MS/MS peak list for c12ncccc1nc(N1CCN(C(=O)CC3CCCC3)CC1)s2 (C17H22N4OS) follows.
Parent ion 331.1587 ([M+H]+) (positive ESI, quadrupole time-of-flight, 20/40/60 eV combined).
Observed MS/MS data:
331.1591 100 C17H23N4OS+
221.0857 33 C10H13N4S+
178.0437 27 C8H8N3S+
180.1386 16 C11H18NO+
83.0854 6 C6H11+
151.0323 6
112.0761 5 C6H10NO+
152.0288 4 C6H6N3S+
70.0649 3 C4H8N+
164.0281 3 C7H6N3S+
137.0168 3 C6H5N2S+
187.0981 2
